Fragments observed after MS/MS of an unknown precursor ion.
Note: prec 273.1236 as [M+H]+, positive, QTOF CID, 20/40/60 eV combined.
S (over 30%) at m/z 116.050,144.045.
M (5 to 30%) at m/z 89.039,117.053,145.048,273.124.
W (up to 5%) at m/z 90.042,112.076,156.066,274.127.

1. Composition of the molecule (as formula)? C15H16N2O3
2. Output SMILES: O=C(O)C1CCN(C(=O)c2cccc3cc[nH]c23)CC1
